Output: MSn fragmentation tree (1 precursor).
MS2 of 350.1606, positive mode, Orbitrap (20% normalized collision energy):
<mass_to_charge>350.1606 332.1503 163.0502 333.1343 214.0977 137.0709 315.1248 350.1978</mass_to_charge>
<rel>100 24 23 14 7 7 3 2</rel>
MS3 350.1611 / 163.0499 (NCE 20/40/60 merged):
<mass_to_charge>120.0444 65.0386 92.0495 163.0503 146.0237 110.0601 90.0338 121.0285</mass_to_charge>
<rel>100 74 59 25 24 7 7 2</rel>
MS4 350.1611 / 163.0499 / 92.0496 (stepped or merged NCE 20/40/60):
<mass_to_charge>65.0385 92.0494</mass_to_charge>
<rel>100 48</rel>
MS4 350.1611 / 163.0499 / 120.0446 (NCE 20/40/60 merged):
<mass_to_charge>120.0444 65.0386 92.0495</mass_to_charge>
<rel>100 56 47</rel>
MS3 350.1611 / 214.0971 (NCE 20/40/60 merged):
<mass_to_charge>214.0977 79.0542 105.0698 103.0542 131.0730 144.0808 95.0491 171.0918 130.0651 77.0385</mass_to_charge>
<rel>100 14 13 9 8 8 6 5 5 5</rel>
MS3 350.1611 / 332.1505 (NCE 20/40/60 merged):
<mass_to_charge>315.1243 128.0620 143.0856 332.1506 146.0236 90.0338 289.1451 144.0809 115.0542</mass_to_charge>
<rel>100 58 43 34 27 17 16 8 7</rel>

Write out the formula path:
C19H20N5O2+, minus C11H13N3 gives C8H7N2O2+, minus C2HNO2 gives C6H6N+
C19H20N5O2+, minus C11H13N3 gives C8H7N2O2+, minus CHNO gives C7H6NO+
C19H20N5O2+, minus C7H8N2O gives C12H12N3O+
C19H20N5O2+, minus H2O gives C19H18N5O+
ADDUCT	[M+H]+
FORMULA	C19H19N5O2
SMILES	Cc1cc(C)cc(-c2cc(NC(=O)c3ccc(NC(N)=O)cc3)n[nH]2)c1
NAME	4-(carbamoylamino)-N-[3-(3,5-dimethylphenyl)-1H-pyrazol-5-yl]benzamide
